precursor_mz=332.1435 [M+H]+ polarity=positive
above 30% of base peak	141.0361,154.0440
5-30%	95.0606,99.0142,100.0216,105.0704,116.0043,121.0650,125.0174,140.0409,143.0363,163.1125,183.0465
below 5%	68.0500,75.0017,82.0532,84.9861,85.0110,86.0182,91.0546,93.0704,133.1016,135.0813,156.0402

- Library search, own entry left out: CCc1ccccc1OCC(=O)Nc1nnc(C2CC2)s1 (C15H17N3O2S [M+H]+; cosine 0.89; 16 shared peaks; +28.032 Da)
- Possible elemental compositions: C17H21N3O2S (+2.3 ppm), C15H23FNO4P (+4.1 ppm), C11H23F2N3O4S (-4.6 ppm), C10H22FN3O8 (-8.7 ppm), C10H26N3O5PS (+9.5 ppm); 55 CHNOPSFCl formulas within 10 ppm
- Formula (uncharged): C17H21N3O2S
- DBE: 9
- Name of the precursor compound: N-(5-cyclopropyl-1,3,4-thiadiazol-2-yl)-2-[5-methyl-2-(propan-2-yl)phenoxy]acetamide
- Translate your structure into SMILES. Cc1ccc(C(C)C)c(OCC(=O)Nc2nnc(C3CC3)s2)c1
- Instrument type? Bruker timsTOF Pro 2
- Which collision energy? 40 eV
- Collision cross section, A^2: 190.9
